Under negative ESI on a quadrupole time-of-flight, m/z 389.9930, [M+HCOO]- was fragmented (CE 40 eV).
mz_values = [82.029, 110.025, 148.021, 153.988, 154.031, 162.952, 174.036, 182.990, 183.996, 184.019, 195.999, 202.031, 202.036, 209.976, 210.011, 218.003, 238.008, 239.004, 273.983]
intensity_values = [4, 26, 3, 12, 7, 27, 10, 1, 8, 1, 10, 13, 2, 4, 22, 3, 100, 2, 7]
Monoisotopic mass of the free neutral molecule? 344.9946
What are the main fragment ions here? 238.008 C11H6ClFNO2-; 202.031 C11H5FNO2-; 174.036 C10H5FNO-; 162.952 C6H2Cl2F-; 110.025 C5H4NO2-
m/z 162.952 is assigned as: C6H2Cl2F-
m/z 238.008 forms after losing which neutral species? C2H4ClF3O2
From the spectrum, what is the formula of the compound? C12H9Cl2F4NO2
Number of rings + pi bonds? 6
Which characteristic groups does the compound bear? amide, alcohol, benzene ring, pyrrolidine, trifluoromethyl, aryl fluoride, aryl chloride
SMILES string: O=C(c1cc(F)c(Cl)cc1Cl)N1CCC(O)(C(F)(F)F)C1
